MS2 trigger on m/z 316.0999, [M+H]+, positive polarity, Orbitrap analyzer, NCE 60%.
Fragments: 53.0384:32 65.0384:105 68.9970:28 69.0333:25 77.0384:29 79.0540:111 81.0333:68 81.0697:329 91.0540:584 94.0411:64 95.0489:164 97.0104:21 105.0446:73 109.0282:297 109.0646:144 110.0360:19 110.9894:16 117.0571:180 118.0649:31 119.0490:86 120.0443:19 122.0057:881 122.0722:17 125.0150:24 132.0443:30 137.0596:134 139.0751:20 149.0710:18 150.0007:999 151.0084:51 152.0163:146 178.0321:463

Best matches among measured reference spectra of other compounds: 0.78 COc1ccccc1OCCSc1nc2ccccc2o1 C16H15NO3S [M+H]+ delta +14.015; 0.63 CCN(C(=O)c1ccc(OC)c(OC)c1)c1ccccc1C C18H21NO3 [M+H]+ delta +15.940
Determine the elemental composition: C17H17NO3S
What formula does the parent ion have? C17H18NO3S+
Molecular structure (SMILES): CCOc1ccc(OCCSc2nc3ccccc3o2)cc1
